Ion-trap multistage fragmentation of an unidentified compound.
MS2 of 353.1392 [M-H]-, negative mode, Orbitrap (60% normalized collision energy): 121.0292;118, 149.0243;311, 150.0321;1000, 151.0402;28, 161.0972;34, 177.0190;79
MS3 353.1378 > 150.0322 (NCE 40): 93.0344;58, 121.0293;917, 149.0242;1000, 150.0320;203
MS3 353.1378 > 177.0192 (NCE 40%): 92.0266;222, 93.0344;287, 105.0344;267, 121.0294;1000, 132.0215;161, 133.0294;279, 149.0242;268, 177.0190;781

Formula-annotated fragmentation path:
C21H21O5- -(C13H15O2)-> C8H6O3-
C21H21O5- -(C12H16O)-> C9H5O4-
Question: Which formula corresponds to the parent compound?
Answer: C21H22O5
Question: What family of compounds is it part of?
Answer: Chalcones and dihydrochalcones
Question: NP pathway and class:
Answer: Shikimates and Phenylpropanoids / Flavonoids / Chalcones
Question: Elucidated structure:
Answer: COc1c(C=CC(=O)c2ccc(O)c(CC=C(C)C)c2)ccc(O)c1O
Question: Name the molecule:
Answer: Licochalcone D
